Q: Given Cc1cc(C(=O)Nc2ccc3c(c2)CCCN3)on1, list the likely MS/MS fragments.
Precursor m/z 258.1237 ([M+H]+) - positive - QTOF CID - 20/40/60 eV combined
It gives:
82.030 22 (C4H4NO+),
132.069 20 (C8H8N2+),
145.077 15 (C9H9N2+),
147.055 27 (C8H7N2O+),
147.092 40 (C9H11N2+),
148.097 28,
230.093 44 (C12H12N3O2+),
258.123 100 (C14H16N3O2+)
